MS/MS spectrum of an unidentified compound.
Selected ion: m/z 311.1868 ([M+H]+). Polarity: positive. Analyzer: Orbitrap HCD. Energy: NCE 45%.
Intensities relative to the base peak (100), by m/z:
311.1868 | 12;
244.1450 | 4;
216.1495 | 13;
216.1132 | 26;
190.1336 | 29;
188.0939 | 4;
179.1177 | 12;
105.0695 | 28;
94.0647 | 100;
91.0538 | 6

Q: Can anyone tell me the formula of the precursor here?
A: C18H23N4O+
Q: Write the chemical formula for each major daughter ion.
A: 244.1450 C14H18N3O+, 216.1495 C13H18N3+, 216.1132 C12H14N3O+, 190.1336 C11H16N3+, 94.0647 C6H8N+
Q: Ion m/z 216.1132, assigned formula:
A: C12H14N3O+
Q: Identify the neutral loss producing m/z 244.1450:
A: C4H5N
Q: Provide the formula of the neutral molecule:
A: C18H22N4O
Q: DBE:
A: 10
Q: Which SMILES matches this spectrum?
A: CC(C)Cc1nc2ccc(NC(=O)C(C)n3cccc3)cc2[nH]1
